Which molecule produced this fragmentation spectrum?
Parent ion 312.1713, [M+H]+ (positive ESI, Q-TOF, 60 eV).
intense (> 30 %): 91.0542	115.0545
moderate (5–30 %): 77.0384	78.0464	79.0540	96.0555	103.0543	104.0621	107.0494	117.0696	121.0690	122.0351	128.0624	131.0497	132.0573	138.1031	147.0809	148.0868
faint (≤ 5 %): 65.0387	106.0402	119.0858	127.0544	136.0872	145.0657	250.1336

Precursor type [M+H]+; M(neutral) = 312.1713 - 1.0073 = 311.1640 Da.
26 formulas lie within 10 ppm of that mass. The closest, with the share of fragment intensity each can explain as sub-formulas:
C18H21N3O2 +2.1 ppm, 98%
C11H18FN9O +7.0 ppm, 98%
C15H25N3O2S -8.8 ppm, 98%
Result: C18H21N3O2 (+2.1 ppm, RDBE 10). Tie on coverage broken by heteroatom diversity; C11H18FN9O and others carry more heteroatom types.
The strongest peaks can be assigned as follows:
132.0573 C7H6N3+, loss of C11H16O2
131.0497 C9H7O+, loss of C9H15N3O
115.0545 C9H7+, loss of C9H15N3O2
107.0494 C7H7O+, loss of C11H15N3O
91.0542 C7H7+, loss of C11H15N3O2
Which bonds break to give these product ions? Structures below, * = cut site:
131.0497 *Oc1cccc(C2(*)CC2)c1
115.0545 *c1cccc(C2(*)CC2)c1
107.0494 *c1cccc(OC)c1
Taken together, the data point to COc1cccc(C2(C(=O)Nc3cc4n(n3)CCCC4)CC2)c1 (C18H21N3O2).
